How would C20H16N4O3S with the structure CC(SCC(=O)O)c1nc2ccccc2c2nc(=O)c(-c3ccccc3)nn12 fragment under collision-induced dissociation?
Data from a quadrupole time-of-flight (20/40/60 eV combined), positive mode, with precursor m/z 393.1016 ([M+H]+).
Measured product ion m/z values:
- 30-100%: 393.102 [C20H17N4O3S+], 198.066
- 5-30%: 302.116, 301.109 [C18H13N4O+], 290.060, 273.114 [C17H13N4+], 258.090, 171.079, 170.072, 155.061, 129.051, 118.053
- 0-5%: 365.107 [C19H17N4O2S+], 157.076, 131.061, 104.050
